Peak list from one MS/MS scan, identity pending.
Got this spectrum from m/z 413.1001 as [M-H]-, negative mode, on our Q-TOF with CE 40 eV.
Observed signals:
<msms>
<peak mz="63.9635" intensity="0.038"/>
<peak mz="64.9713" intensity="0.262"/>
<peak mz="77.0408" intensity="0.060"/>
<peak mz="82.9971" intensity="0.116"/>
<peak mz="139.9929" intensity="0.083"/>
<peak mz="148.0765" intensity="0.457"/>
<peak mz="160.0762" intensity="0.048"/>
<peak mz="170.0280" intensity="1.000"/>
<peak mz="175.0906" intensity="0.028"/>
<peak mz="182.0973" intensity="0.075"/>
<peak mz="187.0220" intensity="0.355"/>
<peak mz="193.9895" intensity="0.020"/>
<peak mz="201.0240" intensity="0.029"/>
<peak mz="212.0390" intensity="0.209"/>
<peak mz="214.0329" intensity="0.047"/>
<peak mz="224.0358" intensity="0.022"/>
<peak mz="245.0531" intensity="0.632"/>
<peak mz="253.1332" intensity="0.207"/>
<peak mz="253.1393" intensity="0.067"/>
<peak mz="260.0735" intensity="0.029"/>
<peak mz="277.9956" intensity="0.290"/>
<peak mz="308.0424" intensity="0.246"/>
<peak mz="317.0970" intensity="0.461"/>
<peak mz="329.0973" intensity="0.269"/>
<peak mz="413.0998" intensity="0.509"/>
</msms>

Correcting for [M-H]-, the parent compound comes out at 413.1001 + 1.0073 = 414.1074 Da.
Filtering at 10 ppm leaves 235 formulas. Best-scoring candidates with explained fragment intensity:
C19H16F2N6OS -0.1 ppm, 92%
C21H22N2O3S2 +0.5 ppm, 90%
C18H18ClF3N4O2 +0.8 ppm, 91%
Tie-break: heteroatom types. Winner C21H22N2O3S2 (+0.5 ppm, RDBE 12); runner-up C19H16F2N6OS needs more element kinds.
Here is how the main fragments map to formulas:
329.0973 C17H17N2O3S-, loss of C4H4S
317.0970 C16H17N2O3S-, loss of C5H4S
308.0424 C14H14NO3S2-, loss of C7H7N
277.9956 C12H8NO3S2-, loss of C9H13N
245.0531 C13H11NO2S-, loss of C8H10NOS
212.0390 C9H10NO3S-, loss of C12H11NS
170.0280 C7H8NO2S-, loss of C14H13NOS
148.0765 C9H10NO-, loss of C12H11NO2S2
64.9713 HO2S-, loss of C21H20N2OS
Which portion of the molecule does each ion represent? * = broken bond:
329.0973 *CN(CC)C(=O)c1cccc(S(=O)(=O)NCc2ccccc2)c1
317.0970 *N(CC)C(=O)c1cccc(S(=O)(=O)NCc2ccccc2)c1
308.0424 *S(=O)(=O)c1cccc(C(=O)N(CC)Cc2cccs2)c1
277.9956 *N(Cc1cccs1)C(=O)c1cccc(S(*)(=O)=O)c1
Solution: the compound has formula C21H22N2O3S2 and SMILES CCN(Cc1cccs1)C(=O)c1cccc(S(=O)(=O)NCc2ccccc2)c1.
